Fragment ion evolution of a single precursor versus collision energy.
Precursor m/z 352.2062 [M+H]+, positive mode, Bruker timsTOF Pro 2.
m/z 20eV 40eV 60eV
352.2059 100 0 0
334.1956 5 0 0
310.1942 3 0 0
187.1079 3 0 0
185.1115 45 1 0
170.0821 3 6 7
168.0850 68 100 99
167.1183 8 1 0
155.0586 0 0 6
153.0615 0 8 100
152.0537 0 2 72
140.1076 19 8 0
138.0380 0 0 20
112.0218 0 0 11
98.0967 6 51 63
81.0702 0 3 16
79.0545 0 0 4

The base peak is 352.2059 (C18H30N3O2S+) when the collision energy is low and 153.0615 (C8H11NS+) when it is high.
- Assign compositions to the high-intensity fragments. 185.1115 C9H17N2S+; 168.0850 C9H14NS+; 153.0615 C8H11NS+; 152.0537 C8H10NS+; 140.1076 C8H14NO+; 138.0380 C7H8NS+; 112.0218 C5H6NS+; 98.0967 C6H12N+
- MolecularFormula: C18H29N3O2S
- Connectivity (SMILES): CC(=O)NC(CC1CCC1)C(=O)NC(C)c1nc(C(C)(C)C)cs1
- Annotated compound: (2R)-N-[1-(4-tert-butyl-1,3-thiazol-2-yl)ethyl]-3-cyclobutyl-2-acetamidopropanamide
